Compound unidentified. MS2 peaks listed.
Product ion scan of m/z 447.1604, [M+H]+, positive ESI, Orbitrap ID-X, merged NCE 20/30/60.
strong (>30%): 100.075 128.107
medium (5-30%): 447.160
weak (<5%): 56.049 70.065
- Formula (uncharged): C22H24ClFN4O3
- Structure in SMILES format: COc1cc2ncnc(Nc3ccc(F)c(Cl)c3)c2cc1OCCCN1CCOCC1
- Name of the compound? Gefitinib
